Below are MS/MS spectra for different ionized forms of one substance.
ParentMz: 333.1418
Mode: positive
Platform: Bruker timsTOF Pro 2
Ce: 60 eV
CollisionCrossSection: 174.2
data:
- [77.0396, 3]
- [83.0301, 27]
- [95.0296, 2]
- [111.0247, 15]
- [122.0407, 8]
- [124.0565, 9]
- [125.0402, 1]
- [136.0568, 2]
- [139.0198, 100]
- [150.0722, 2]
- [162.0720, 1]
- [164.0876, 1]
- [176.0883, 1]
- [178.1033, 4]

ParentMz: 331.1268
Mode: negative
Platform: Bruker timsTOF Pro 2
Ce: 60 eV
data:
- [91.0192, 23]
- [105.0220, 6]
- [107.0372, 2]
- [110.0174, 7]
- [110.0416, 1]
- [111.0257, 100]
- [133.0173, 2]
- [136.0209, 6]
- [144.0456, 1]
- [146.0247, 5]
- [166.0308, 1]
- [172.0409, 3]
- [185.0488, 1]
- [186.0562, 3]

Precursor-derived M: 332.1345 from 333.1418 as [M+H]+, 332.1341 from 331.1268 as [M-H]-.
1. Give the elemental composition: C18H18F2N2O2
2. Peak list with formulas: from the [M-H]- precursor, 136.0209 C7H3FNO-; 111.0257 C6H4FO-; 110.0174 C6H3FO-; 105.0220 C6H3NO-; 91.0192 C6H3O-
3. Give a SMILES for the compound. O=C(NCC1CCN(c2ccccc2F)C1)c1ccc(O)cc1F
